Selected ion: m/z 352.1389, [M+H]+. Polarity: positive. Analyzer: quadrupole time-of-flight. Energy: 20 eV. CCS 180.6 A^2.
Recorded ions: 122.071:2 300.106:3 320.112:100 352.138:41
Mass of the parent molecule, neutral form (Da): 351.1307
Possible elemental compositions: C16H16F3N5O (+2.6 ppm), C18H25NO2S2 (-3.0 ppm), C18H17N5O3 (-4.3 ppm), C12H23FN5O2PS (+6.3 ppm), C13H26ClF3NO2P (-7.3 ppm); 64 CHNOPSFCl formulas within 10 ppm
Anyone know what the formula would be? C16H16F3N5O
Functional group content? methoxy; aniline nitrogen; nitrile; benzene ring; trifluoromethyl
Enter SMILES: COCc1nc2n(n1)CC(Nc1cc(C#N)ccc1C(F)(F)F)CC2
